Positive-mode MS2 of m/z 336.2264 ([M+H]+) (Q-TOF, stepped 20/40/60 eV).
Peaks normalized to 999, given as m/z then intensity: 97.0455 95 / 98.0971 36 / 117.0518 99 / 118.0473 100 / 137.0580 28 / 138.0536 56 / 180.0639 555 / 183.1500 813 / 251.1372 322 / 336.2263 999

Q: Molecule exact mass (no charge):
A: 335.2184
Q: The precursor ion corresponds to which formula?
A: C16H29F3N3O+
Q: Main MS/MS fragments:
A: 251.1372 C11H18F3N2O+, 183.1500 C10H19N2O+, 180.0639 C7H9F3NO+, 138.0536 C5H7F3N+, 118.0473 C5H6F2N+, 117.0518 C6H7F2+, 98.0971 C6H12N+
Q: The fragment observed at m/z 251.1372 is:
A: C11H18F3N2O+
Q: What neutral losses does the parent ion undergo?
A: C5H11N (piperidine) to 251.1372
Q: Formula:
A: C16H28F3N3O
Q: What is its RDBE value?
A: 3
Q: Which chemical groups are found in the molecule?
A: tertiary amine, urea, piperidine, trifluoromethyl
Q: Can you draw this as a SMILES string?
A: CC(CNC(=O)N1CCC(C(F)(F)F)CC1)CN1CCCCC1
